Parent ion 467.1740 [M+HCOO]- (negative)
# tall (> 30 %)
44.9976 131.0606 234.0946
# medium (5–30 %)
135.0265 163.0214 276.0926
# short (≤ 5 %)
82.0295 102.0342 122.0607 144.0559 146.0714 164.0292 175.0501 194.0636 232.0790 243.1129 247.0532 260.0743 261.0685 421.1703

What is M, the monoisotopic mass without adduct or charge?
422.1776
MolecularFormula:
C23H26N4O2S
Formula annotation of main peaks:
276.0926 C14H16N2O2S-, 234.0946 C13H16NOS-, 232.0790 C13H14NOS-, 163.0214 C9H7OS-, 146.0714 C8H8N3-, 135.0265 C8H7S-, 131.0606 C8H7N2-
Structure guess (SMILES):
Cn1c(CNC(=O)C2CCc3sc(C(=O)N4CCCC4)cc3C2)nc2ccccc21
Instrument:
Orbitrap ID-X
Which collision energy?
60% (normalized)
